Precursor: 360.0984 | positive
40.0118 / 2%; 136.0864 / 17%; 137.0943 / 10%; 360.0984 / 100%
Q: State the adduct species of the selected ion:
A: [M+H]+
Q: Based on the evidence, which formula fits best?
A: C15H16F3N3O2S
Q: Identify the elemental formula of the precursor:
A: C15H17F3N3O2S+
Q: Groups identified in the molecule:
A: sulfonamide, benzene ring, pyrazole, trifluoromethyl
Q: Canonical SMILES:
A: O=S(=O)(Nc1cnn2c1CCCC2)c1ccc(CC(F)(F)F)cc1
Q: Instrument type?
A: Orbitrap ID-X
Q: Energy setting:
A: NCE 20
